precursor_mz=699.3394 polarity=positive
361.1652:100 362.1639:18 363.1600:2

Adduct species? [2M+Na]+. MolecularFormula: C19H22N4O2. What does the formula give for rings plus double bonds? 11. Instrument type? Bruker timsTOF Pro 2. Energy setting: 20 eV. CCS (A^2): 266.2.
